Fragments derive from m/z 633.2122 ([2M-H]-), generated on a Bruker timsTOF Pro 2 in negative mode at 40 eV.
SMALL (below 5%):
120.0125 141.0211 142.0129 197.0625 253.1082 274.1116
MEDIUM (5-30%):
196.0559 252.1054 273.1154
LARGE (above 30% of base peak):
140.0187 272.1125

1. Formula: C14H20FNO4S
2. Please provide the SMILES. Cc1cc(C)c(CC(=O)O)c(C)c1S(=O)(=O)N(C)CCF
